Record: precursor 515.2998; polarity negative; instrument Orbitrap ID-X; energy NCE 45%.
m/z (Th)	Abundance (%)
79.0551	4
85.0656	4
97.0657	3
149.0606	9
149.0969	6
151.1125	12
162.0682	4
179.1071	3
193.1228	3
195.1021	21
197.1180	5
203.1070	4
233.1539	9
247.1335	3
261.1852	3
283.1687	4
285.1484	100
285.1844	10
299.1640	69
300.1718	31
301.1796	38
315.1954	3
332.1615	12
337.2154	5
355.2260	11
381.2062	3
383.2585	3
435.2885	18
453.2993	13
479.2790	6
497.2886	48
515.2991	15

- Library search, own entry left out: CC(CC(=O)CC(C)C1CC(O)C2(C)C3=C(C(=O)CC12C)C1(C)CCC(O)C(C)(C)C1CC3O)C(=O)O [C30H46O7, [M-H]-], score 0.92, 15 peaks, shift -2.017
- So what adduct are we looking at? [M-H]-
- Molecular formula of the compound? C30H44O7
- Which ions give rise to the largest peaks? 497.2886 C30H41O6-, 301.1796 C19H25O3-, 300.1718 C19H24O3-, 299.1640 C19H23O3-, 285.1484 C18H21O3-
- To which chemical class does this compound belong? Triterpenoids
- Pathway/superclass/class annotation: Terpenoids / Triterpenoids / Lanostane, Tirucallane and Euphane triterpenoids
- SMILES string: C1(O)CC2C(C)(C)C(=O)CCC2(C)C2=C1C1(C)C(O)CC(C(C)CC(=O)CC(C)C(=O)O)C1(C)CC2=O
- What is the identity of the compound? Ganoderic acid A
